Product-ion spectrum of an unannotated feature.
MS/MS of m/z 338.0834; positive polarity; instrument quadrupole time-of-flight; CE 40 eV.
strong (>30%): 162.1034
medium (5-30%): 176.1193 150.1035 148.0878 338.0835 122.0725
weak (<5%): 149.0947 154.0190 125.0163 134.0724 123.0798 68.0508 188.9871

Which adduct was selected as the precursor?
[M+H]+
What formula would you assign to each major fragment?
176.1193 C10H14N3+, 162.1034 C9H12N3+, 148.0878 C8H10N3+, 125.0163 C7H6Cl+
Which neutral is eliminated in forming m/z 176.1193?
C6H4Cl2O
Substructure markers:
125.0163 = chlorobenzyl
What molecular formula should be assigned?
C16H17Cl2N3O
From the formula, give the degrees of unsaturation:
9
Which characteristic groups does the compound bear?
benzene ring; aryl chloride
Structure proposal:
n1c(C2CC2)nc(C2CC2)n1CCOc1cc(Cl)ccc1Cl
Best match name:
3,5-dicyclopropyl-1-[2-(2,5-dichlorophenoxy)ethyl]-1H-1,2,4-triazole
